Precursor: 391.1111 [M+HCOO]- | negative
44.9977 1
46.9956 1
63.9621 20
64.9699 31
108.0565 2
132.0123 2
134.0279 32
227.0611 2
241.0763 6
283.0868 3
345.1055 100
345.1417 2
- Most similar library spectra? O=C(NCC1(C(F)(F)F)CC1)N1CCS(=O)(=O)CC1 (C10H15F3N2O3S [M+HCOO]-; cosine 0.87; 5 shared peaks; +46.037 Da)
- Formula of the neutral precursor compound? C13H22N4O3S2
- Assigned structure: CSCC(C)(O)CNc1ccc(S(=O)(=O)NCC2CC2)nn1
- MS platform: Orbitrap ID-X, MSn scans merged into one pseudo-MS2
- Which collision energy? merged NCE 15/20/40/60
